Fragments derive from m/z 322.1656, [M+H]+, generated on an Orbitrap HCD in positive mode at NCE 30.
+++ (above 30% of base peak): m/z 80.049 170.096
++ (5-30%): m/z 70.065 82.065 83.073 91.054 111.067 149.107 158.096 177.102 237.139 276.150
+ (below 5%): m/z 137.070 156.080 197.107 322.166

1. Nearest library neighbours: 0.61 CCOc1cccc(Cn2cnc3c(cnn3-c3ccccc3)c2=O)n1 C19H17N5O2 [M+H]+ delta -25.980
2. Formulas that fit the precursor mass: C10H23N7O3S (0.0 ppm), C18H19N5O (-2.0 ppm), C13H19F4N5 (+2.1 ppm), C15H25F2NO2S (+2.9 ppm), C10H21ClFN9 (-2.9 ppm); 12 CHNOPSFCl formulas within 5 ppm
3. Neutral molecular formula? C18H19N5O
4. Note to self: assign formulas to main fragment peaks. 149.107 C9H13N2+; 83.073 C5H9N+; 82.065 C5H8N+; 80.049 C5H6N+; 70.065 C4H8N+
5. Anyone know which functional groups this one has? amide, benzene ring, pyrrolidine
6. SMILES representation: O=C(Cn1cccc1)N1CCC(n2cc(-c3ccccc3)nn2)C1
